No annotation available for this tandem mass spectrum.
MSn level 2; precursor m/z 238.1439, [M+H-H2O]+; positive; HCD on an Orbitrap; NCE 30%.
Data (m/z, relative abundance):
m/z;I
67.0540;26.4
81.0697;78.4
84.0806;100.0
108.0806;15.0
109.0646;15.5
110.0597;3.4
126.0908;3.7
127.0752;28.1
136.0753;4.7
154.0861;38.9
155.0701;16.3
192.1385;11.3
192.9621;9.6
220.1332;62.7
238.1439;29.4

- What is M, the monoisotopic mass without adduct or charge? 255.1471
- Assign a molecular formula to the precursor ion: C13H20NO3+
- Fragment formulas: 220.1332 C13H18NO2+; 154.0861 C8H12NO2+; 127.0752 C7H11O2+; 84.0806 C5H10N+; 81.0697 C6H9+
- Note: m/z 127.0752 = C7H11O2+
- What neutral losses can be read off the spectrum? H2O (water) to 220.1332
- What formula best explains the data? C13H21NO4
- Anyone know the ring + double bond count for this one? 4
- What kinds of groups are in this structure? carboxylic acid; amide; alcohol
- Tentative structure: O=C(NCC1(CO)CC1)C1CCCC(C(=O)O)C1
